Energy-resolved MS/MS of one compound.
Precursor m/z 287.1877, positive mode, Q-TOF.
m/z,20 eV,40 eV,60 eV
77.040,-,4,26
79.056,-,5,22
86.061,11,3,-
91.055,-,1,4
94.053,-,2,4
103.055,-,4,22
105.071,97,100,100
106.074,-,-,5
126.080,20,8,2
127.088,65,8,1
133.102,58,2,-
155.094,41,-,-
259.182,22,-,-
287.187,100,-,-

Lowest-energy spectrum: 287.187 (C16H23N4O+) on top. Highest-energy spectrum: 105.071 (C8H9+) on top.
1. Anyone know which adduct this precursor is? [M+H]+
2. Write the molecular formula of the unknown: C16H22N4O
3. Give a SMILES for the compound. Cc1cccc(CC(C)NC2COCC2n2ccnn2)c1
